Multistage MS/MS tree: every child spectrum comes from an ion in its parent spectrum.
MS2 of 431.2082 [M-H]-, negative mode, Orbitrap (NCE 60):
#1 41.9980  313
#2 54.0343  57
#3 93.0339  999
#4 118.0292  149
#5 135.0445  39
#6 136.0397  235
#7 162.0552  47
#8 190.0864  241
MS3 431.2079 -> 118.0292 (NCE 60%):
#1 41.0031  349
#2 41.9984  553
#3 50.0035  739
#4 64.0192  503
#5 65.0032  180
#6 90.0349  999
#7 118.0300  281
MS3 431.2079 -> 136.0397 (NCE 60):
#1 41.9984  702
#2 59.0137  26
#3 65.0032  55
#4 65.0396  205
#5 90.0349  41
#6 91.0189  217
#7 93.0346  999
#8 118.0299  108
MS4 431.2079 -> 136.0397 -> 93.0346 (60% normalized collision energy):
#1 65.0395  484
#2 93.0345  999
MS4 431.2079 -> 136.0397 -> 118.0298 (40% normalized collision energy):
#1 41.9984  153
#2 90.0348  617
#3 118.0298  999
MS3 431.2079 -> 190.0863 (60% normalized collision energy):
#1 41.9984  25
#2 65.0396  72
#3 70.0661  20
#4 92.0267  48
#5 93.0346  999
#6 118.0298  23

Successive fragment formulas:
C25H27N4O3- -(C18H23N3O2)-> C7H4NO-
C25H27N4O3- -(C18H21N3O)-> C7H6NO2- -(CHNO)-> C6H5O-
C25H27N4O3- -(C18H21N3O)-> C7H6NO2- -(H2O)-> C7H4NO-
C25H27N4O3- -(C14H15N3O)-> C11H12NO2-
formula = C25H28N4O3
smiles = C1CN(C(=O)c2cc(-c3ccc(C)cc3C)n[nH]2)CCC1NC(=O)c1ccccc1OC
